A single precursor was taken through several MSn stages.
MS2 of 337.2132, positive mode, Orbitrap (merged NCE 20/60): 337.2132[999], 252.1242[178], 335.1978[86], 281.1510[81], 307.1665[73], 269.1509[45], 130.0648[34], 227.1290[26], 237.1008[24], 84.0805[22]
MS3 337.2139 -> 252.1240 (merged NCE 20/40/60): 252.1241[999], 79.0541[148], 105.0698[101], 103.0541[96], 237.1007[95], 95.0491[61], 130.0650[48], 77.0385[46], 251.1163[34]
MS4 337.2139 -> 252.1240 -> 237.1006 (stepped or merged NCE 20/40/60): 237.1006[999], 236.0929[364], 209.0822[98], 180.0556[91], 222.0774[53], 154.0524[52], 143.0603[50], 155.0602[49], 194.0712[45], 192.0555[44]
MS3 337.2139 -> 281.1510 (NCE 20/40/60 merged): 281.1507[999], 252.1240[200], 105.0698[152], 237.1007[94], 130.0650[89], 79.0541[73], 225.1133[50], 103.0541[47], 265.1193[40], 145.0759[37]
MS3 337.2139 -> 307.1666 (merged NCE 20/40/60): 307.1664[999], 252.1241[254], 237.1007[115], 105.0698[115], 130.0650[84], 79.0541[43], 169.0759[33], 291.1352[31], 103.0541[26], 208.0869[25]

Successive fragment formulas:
C19H25N6+ -(C5H11N)-> C14H14N5+ -(CH3)-> C13H11N5+
C19H25N6+ -(C4H8)-> C15H17N6+
C19H25N6+ -(C2H6)-> C17H19N6+
adduct	[M+H]+
formula	C19H24N6
smiles	Cc1ccc(Nc2nc(N3CCCCC3)nc3c2cnn3C)c(C)c1
